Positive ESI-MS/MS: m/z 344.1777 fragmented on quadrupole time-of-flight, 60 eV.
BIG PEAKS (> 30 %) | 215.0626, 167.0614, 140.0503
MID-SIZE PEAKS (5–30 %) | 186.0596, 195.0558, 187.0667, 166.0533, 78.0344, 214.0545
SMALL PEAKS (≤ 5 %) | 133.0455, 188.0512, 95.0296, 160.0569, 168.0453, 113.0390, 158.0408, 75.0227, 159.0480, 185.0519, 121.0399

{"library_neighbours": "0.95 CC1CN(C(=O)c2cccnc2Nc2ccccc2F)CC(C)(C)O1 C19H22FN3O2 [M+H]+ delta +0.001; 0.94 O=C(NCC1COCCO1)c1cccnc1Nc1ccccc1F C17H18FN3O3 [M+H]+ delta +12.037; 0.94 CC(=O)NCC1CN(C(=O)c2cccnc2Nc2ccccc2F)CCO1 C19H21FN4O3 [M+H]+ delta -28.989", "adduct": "[M+H]+", "candidate_formulas": "C19H22FN3O2 (+2.4 ppm), C13H24F3N3O4 (-4.3 ppm), C22H21N3O (+5.7 ppm), C15H28ClF2NO3 (-6.3 ppm); 44 CHNOPSFCl formulas within 10 ppm", "formula": "C19H22FN3O2", "precursor_ion": "C19H23FN3O2+", "rdbe": "10", "smiles": "CCCC1CN(C(=O)c2cccnc2Nc2ccccc2F)CCO1"}
